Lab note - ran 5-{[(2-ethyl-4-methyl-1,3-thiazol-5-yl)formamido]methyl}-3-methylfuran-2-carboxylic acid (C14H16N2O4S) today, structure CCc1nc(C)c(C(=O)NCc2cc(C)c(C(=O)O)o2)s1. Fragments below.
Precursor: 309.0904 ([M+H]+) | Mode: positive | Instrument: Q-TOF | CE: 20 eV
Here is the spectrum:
95.0499|0.05 111.0449|0.02 128.0533|0.03 139.0393|1.00 154.0326|0.59 171.0594|0.05 183.0591|0.05 262.0539|0.03 291.0806|0.78 309.0911|0.60
Collision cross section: 170.5
